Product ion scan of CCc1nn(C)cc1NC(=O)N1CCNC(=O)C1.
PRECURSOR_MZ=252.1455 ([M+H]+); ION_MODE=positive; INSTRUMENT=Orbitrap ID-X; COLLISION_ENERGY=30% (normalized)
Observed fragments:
{"ions": [[44.049, 5, "C2H6N+"], [73.076, 16, "C3H9N2+"], [99.055, 20, "C4H7N2O+"], [101.071, 5, "C4H9N2O+"], [152.082, 100, "C7H10N3O+"], [195.124, 2, "C9H15N4O+"], [252.146, 2, "C11H18N5O2+"]]}
